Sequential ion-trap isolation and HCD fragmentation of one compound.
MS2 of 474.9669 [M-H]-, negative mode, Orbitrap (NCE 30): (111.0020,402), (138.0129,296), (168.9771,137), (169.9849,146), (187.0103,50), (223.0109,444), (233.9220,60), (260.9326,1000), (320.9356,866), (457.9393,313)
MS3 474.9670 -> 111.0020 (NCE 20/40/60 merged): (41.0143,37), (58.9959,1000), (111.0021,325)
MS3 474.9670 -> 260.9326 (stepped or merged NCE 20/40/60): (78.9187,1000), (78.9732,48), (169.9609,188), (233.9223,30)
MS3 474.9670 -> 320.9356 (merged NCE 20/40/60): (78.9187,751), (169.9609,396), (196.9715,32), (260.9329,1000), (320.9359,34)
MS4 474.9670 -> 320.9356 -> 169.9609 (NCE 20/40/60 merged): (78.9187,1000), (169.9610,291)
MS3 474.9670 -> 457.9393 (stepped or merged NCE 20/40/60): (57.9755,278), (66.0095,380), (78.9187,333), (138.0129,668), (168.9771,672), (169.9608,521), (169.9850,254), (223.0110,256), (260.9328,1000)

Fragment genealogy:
C14H16BrN6O2S3- -(C10H13BrN4O2S2)-> C4H3N2S-
C14H16BrN6O2S3- -(C5H6N4S)-> C9H10BrN2O2S2-
C14H16BrN6O2S3- -(H3N)-> C14H13BrN5O2S3-
Question: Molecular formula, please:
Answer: C14H17BrN6O2S3
Question: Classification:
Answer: Benzenesulfonamides
Question: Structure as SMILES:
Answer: NC(N)=Nc1nc(CSCCN=CNS(=O)(=O)c2ccc(Br)cc2)cs1
Question: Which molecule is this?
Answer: Ebrotidine
